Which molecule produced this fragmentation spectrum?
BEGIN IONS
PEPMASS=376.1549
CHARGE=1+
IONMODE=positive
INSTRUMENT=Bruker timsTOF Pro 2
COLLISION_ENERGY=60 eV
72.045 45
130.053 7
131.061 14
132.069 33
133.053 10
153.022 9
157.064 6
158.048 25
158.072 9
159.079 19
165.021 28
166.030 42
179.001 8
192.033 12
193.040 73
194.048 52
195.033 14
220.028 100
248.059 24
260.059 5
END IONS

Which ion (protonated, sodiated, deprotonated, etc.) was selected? [M+H]+
What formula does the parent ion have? C18H23ClN5O2+
Assign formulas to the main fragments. 220.028 C10H7ClN3O+; 194.048 C9H9ClN3+; 193.040 C12H5N2O+
Molecular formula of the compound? C18H22ClN5O2
In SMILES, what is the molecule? c1nccn1-c1ccc(NC(=O)C2CCN(C(=O)N(C)C)CC2)cc1Cl
Name: N4-[3-chloro-4-(1H-imidazol-1-yl)phenyl]-N1,N1-dimethylpiperidine-1,4-dicarboxamide
